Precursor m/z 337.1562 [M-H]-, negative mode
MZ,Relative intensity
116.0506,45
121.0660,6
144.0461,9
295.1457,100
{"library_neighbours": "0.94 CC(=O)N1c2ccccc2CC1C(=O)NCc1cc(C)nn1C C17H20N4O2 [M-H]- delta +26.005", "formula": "C20H22N2O3", "fragments": "295.1457 C18H19N2O2-; 144.0461 C9H6NO-; 121.0660 C8H9O-; 116.0506 C8H6N-", "smiles": "COc1cc(C)cc(CNC(=O)C2Cc3ccccc3N2C(C)=O)c1", "instrument": "Bruker timsTOF Pro 2", "collision_energy": "20/40/60 eV combined", "ccs": "184.7"}
